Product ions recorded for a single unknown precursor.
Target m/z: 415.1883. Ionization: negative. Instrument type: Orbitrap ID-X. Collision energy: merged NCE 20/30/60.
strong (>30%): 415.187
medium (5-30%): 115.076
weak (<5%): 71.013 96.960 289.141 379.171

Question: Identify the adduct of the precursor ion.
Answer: [M+Cl]-
Question: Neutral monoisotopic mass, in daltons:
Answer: 380.2199
Question: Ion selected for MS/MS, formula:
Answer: C21H32ClO6-
Question: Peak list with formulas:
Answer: 115.076 C6H11O2-
Question: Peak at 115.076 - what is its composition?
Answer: C6H11O2-
Question: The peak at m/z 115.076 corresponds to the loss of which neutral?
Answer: C15H21ClO4
Question: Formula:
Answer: C21H32O6
Question: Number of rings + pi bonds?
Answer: 6
Question: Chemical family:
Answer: Organoheterocyclic compounds > Naphthofurans
Question: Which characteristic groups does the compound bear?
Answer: ester; lactone; alcohol
Question: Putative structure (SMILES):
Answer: CCCCCC(=O)OC1C=C2C(=O)OCC2(O)C2(C)CCC(O)C(C)(C)C12
